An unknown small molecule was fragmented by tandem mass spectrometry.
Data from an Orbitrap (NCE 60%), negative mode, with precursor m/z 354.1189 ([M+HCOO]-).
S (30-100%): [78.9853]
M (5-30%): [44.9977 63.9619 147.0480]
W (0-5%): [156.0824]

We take [M+HCOO]-, so the intact neutral weighs 354.1189 - 44.9982 = 309.1207 Da.
Taking C13H21F2NO3S from the 12 candidates at 5 ppm (-1.0 ppm error, RDBE 3).
Fragment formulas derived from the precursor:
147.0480 C6H11O2S-, loss of C8H11F2NO3
78.9853 CH3O2S-, loss of C13H19F2NO3
63.9619 O2S-, loss of C14H22F2NO3
Q: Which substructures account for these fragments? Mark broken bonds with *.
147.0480 *CS(=O)(=O)C1CCCC1
78.9853 *CS(*)(=O)=O
Final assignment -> 2-(cyclopentanesulfonyl)-N-(4,4-difluorocyclohexyl)acetamide, C13H21F2NO3S, C1CC(NC(=O)CS(=O)(=O)C2CCCC2)CCC1(F)F
